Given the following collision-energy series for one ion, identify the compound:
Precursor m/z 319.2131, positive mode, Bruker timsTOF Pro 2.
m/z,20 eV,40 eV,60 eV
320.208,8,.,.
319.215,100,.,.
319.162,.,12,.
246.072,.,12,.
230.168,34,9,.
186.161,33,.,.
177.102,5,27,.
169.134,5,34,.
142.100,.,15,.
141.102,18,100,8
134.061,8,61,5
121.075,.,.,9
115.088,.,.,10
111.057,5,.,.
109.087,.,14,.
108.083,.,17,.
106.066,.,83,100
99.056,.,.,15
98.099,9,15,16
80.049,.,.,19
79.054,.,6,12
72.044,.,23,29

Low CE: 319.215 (C17H27N4O2+) most intense. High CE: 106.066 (C7H8N+) most intense.
ADDUCT: [M+H]+
FRAGMENTS: 230.168 C14H20N3+; 186.161 C9H20N3O+; 177.102 C10H13N2O+; 169.134 C9H17N2O+; 141.102 C7H13N2O+; 134.061 C8H8NO+; 109.087 C7H11N+; 108.083 C7H10N+
FORMULA: C17H26N4O2
SMILES: CN(C)C(=O)N1CCN(C(=O)CCc2ccncc2)C(C)(C)C1
